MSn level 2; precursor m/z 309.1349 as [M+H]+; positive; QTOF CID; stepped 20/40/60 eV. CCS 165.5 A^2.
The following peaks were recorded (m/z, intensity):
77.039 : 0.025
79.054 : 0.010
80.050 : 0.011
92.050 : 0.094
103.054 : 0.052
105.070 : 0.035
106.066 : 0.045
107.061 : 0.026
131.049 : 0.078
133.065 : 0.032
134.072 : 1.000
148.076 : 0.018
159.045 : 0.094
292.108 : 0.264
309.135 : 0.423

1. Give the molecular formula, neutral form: C17H16N4O2
2. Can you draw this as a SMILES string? NC(=O)c1ccc(CCC(=O)Nc2nc3ccccc3[nH]2)cc1
